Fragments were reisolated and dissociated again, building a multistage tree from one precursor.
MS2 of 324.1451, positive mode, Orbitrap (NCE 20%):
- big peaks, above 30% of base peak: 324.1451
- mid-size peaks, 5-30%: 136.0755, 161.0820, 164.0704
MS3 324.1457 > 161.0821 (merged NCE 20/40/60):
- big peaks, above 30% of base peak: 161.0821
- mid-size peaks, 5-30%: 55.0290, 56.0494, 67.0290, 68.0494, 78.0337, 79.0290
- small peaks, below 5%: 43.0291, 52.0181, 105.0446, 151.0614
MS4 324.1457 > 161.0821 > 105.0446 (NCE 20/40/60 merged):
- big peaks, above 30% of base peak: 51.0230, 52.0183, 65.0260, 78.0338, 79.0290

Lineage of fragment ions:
C17H18N5O2+ -(C9H9NO2)-> C8H9N4+ -(C2H4N2)-> C6H5N2+
adduct	[M+H]+
formula	C17H17N5O2
smiles	COc1ccc(NC(=O)c2ccc3nnc(C4CC4)n3n2)c(C)c1
